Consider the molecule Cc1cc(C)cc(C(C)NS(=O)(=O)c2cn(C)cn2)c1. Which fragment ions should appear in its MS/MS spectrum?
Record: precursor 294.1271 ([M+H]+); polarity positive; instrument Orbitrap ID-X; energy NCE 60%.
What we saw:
s, > 30 % | 82.0523 83.0601 162.0332
m, 5–30 % | 42.0337 81.0444 105.0696 133.1011
w, ≤ 5 % | 163.0173
